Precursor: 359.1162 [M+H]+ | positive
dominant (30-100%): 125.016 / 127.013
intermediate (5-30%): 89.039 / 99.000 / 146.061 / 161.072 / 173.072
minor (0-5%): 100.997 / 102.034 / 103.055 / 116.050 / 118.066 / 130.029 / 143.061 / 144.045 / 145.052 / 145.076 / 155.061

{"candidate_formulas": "C10H12F6N8 (0.0 ppm), C19H19ClN2O3 (+1.4 ppm), C15H20F2N4S2 (-2.3 ppm), C25H14N2O (-4.7 ppm); 106 CHNOPSFCl formulas within 10 ppm", "formula": "C19H19ClN2O3", "diagnostic_ions": "125.016 = chlorobenzyl", "rdbe": "11", "smiles": "c1(=O)c2ccccc2c(C)nn1CC(O)COCc1ccccc1Cl", "instrument": "Bruker timsTOF Pro 2", "collision_energy": "60 eV", "ccs": "175.4"}
